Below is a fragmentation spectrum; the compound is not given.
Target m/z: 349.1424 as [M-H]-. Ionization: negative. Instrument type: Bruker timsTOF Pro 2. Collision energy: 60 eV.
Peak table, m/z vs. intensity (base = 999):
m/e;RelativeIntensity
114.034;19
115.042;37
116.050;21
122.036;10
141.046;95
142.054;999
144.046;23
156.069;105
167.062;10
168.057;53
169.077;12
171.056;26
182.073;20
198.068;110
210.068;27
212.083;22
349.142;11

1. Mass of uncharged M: 350.1491
2. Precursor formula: C18H17N6O2-
3. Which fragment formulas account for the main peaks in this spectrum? 198.068 C11H8N3O-, 156.069 C10H8N2-, 142.054 C9H6N2-
4. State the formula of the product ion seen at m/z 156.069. C10H8N2-
5. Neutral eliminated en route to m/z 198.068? C7H9N3O
6. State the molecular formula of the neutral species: C18H18N6O2
7. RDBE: 13
8. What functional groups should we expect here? amide, lactam, benzene ring, piperazine, pyrazole
9. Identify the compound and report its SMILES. Cn1cc(N2CCN(C(=O)c3ccc(-c4cn[nH]c4)cc3)CC2=O)cn1
